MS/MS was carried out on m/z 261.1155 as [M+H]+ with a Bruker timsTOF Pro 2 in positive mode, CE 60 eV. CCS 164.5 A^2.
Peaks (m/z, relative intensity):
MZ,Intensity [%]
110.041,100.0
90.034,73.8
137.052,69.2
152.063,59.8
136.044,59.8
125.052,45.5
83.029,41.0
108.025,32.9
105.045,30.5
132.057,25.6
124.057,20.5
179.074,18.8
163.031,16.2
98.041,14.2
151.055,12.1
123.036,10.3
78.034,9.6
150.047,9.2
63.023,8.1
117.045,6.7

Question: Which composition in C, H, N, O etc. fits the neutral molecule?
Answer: C13H13FN4O
Question: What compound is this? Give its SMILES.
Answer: c1(-c2nc[nH]n2)ccc(NC(=O)CC2CC2)c(F)c1
